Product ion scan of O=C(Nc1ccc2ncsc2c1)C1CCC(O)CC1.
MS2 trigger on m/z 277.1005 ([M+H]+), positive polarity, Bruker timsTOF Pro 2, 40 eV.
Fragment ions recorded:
{"mzs": [277.1018,152.0172,151.0329,150.0252,149.0177,134.0067,124.0219,118.0534,81.0707,79.0553], "intensities": [0.23,0.15,1.00,0.06,0.03,0.02,0.05,0.03,0.11,0.03], "label": ["C14H17N2O2S+","","C7H7N2S+","C7H6N2S+","C7H5N2S+","C7H4NS+","","","C6H9+","C6H7+"]}
